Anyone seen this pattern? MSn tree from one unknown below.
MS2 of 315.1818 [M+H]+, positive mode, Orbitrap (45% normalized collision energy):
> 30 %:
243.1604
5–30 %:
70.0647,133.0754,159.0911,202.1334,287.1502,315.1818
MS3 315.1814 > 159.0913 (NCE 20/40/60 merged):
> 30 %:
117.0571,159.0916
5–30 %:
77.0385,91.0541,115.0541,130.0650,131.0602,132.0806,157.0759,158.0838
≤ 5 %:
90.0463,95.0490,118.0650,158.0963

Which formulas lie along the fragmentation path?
C17H23N4O2+ -(C7H12N2O2)-> C10H11N2+
Formula: C17H22N4O2. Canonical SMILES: CCOC(=O)N1CCN(c2cc(C)nn2-c2ccccc2)CC1. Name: Ethyl 4-(3-methyl-1-phenyl-1H-pyrazol-5-yl)piperazine-1-carboxylate.
